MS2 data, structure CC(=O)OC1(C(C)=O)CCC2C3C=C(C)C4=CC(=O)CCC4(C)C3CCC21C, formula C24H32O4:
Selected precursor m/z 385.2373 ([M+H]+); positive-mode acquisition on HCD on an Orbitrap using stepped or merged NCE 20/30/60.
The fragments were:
ABUNDANT [> 30 %] at m/z 325.216, 282.198, 267.174, 265.195, 224.156, 209.133.
LESS ABUNDANT [5–30 %] at m/z 385.237, 307.205, 283.205, 255.174, 241.158, 225.164, 223.148, 211.148, 187.112, 183.117, 175.112, 169.101, 133.101, 43.018.
